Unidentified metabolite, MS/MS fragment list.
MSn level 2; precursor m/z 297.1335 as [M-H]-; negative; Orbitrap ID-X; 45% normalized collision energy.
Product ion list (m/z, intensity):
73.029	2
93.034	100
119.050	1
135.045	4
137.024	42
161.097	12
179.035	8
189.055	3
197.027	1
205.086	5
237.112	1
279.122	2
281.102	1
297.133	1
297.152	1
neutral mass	298.1416
fragments	161.097 C11H13O-, 137.024 C7H5O3-, 93.034 C6H5O-
formula	C15H22O6
rdbe	5
class	Lipids and lipid-like molecules > Prenol lipids > Sesquiterpenoids
groups	carboxylic acid; phenol; alcohol; benzene ring
name	3-hydroxy-4-(2,6,7-trihydroxy-6-methylheptan-2-yl)benzoic acid
smiles	CC(O)(CO)CCCC(C)(O)c1ccc(C(=O)O)cc1O
